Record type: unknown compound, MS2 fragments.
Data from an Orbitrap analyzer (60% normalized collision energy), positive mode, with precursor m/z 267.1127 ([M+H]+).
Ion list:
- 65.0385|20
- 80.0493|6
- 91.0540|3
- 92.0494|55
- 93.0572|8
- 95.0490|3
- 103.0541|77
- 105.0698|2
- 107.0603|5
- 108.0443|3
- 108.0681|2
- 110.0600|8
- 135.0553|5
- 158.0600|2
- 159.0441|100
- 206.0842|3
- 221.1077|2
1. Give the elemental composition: C16H14N2O2
2. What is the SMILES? Cc1cccc2cc(C(=O)NCc3cccnc3)oc12
